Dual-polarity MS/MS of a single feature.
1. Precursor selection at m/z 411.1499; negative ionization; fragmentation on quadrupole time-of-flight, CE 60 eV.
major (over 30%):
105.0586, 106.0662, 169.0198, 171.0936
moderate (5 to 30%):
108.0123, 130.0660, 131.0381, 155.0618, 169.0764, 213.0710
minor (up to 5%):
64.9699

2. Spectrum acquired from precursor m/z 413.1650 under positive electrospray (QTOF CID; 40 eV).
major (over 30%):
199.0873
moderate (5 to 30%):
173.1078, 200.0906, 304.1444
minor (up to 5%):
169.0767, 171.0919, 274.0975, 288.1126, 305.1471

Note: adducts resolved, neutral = 412.1572 from 411.1499 as [M-H]-; 412.1577 from 413.1650 as [M+H]+.
1. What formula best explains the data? C21H24N4O3S
2. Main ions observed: from the [M-H]- precursor, 171.0936 C11H11N2-; 155.0618 C10H7N2-; 108.0123 C2H6NO2S-; 106.0662 C7H8N-; 105.0586 C7H7N-
3. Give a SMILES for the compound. c1ccc(-n2ncc(C(=O)Nc3cc(S(=O)(=O)N(C)C)ccc3C)c2C)cc1C
